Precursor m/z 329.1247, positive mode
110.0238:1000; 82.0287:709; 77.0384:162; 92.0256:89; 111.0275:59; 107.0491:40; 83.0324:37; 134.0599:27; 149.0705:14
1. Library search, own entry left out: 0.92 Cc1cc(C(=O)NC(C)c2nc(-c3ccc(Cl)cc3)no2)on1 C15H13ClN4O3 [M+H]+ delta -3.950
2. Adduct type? [M+H]+
3. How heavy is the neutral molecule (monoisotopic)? 328.1172
4. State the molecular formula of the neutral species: C16H16N4O4
5. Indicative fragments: 77.0384 = phenyl
6. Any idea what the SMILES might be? COc1cccc(-c2noc(C(C)NC(=O)c3cc(C)no3)n2)c1
7. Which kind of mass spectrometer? Bruker timsTOF Pro 2
8. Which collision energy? 60 eV
9. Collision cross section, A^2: 180.0
